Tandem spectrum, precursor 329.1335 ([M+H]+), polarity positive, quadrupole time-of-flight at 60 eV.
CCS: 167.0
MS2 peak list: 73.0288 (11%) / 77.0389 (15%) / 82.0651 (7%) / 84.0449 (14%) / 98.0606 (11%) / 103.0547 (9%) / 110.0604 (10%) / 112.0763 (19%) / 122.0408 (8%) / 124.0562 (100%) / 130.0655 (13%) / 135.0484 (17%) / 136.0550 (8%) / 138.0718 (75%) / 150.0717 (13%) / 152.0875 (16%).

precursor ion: C15H22FN2O3S+
fragments: 138.0718 C8H9FN+; 124.0562 C7H7FN+; 112.0763 C6H10NO+
diagnostic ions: 77.0389 = phenyl
formula: C15H21FN2O3S
rdbe: 6
groups: amide; aniline nitrogen; benzene ring; aryl fluoride
smiles: CS(=O)(=O)CCC(=O)N1CCCN(c2ccccc2F)CC1
